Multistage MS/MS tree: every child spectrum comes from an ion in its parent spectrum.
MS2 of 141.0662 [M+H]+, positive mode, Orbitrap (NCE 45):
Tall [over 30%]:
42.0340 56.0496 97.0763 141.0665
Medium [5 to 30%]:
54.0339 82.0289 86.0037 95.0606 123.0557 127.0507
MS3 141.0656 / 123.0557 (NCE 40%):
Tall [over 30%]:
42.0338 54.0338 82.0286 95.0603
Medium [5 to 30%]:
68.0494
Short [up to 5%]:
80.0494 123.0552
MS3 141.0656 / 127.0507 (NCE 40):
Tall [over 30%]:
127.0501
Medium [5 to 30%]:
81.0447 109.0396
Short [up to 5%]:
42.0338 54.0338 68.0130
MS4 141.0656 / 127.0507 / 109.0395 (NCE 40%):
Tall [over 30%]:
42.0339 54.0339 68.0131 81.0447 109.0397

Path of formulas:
C6H9N2O2+, minus H2O gives C6H7N2O+
C6H9N2O2+, minus CH2 gives C5H7N2O2+, minus H2O gives C5H5N2O+
Chemical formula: C6H8N2O2. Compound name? 1,4-Dimethyl-1H-imidazole-5-carboxylic acid. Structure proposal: c1(C)ncn(C)c1C(=O)O.
